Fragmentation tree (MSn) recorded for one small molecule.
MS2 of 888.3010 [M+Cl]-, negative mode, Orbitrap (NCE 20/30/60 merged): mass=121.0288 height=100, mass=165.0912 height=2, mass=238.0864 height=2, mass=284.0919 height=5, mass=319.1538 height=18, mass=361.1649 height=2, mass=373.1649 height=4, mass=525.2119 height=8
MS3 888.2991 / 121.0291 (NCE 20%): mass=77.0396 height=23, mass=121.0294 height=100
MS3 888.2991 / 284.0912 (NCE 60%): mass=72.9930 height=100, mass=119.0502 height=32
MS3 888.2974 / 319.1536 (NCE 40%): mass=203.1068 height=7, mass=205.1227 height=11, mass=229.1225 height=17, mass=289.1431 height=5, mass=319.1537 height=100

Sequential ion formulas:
C47H51ClNO14-, minus C40H46ClNO12 gives C7H5O2-
C47H51ClNO14-, minus C29H28ClNO9 gives C18H23O5-
formula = C47H51NO14
class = Prenol lipids / Diterpenoids
smiles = CC(=O)OC1C(=O)C2(C)C(O)CC3OCC3(OC(C)=O)C2C(OC(=O)c2ccccc2)C2(O)CC(OC(=O)C(O)C(NC(=O)c3ccccc3)c3ccccc3)C(C)=C1C2(C)C
reported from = Taxus cuspidata, Taxus baccata and others
